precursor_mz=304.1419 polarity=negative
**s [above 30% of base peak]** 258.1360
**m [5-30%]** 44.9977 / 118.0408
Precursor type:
[M+HCOO]-
What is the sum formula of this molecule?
C13H17N5O
Report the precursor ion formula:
C14H18N5O3-
Which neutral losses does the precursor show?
CH2O2 (formic acid from the adduct) to 258.1360
Please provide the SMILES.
CC1NCCCC1NC(=O)c1cnc2nccn2c1
Best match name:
rac-N-[(2R,3R)-2-methylpiperidin-3-yl]imidazo[1,2-a]pyrimidine-6-carboxamide
Which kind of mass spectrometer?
Orbitrap ID-X
CE:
NCE 20%
